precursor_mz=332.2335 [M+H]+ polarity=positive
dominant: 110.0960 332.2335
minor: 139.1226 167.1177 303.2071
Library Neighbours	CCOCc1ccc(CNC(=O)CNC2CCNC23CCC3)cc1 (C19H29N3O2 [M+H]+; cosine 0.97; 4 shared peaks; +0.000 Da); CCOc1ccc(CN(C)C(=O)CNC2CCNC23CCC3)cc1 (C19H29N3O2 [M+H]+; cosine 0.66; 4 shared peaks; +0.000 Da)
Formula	C19H29N3O2
Smiles	CC(C)Oc1cccc(CNC(=O)CNC2CCNC23CCC3)c1
Instrument	Orbitrap ID-X
Collision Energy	NCE 20
